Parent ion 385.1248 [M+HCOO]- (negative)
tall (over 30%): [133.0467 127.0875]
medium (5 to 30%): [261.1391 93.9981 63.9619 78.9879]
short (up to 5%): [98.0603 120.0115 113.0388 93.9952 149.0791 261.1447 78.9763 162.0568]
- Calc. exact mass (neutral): 340.1257
- Formulas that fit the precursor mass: C16H21FN2O3S (+2.7 ppm), C9H21F4N4O3P (-6.3 ppm), C11H16N8O5 (+6.6 ppm); 68 CHNOPSFCl formulas within 10 ppm
- Elemental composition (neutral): C16H21FN2O3S
- Give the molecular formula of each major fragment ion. 261.1391 C15H18FN2O-; 133.0467 C9H6F-; 127.0875 C6H11N2O-; 120.0115 C3H6NO2S-; 98.0603 C5H8NO-; 93.9981 CH4NO2S-; 78.9879 CH3O2S-; 63.9619 O2S-
- Best-matching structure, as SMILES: O=C(NC1CCc2cc(F)ccc21)C1CCCN(S(C)(=O)=O)C1
- Title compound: N-(5-fluoro-2,3-dihydro-1H-inden-1-yl)-1-methanesulfonylpiperidine-3-carboxamide
- Instrument: Bruker timsTOF Pro 2
- Which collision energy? 60 eV
- CCS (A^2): 187.3
